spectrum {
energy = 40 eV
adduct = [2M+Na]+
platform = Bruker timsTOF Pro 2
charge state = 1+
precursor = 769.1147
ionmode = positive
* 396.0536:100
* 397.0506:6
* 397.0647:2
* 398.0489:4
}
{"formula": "C16H12FN5O3S"}
